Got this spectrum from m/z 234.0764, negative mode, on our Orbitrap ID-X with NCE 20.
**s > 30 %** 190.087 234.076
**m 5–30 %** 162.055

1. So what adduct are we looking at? [M-H]-
2. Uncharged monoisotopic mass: 235.0845
3. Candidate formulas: C10H15F2NOS (-2.4 ppm), C13H14FNS (+2.5 ppm), C12H13NO4 (-3.3 ppm); 6 CHNOPSFCl formulas within 5 ppm
4. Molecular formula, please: C12H13NO4
5. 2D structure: O=C(O)c1cccc(NC(=O)C2CCCO2)c1
